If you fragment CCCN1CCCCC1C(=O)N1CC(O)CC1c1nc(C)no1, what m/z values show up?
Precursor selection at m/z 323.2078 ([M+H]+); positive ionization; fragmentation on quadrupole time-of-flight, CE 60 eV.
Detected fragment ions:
84.0813 (39, C5H10N+), 98.0971 (14, C6H12N+), 126.1283 (100, C8H16N+)
